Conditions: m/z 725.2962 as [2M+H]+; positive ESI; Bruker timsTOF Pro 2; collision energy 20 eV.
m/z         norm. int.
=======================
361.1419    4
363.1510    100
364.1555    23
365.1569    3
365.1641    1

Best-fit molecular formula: C19H20F2N2O3. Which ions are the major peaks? 363.1510 C19H21F2N2O3+.
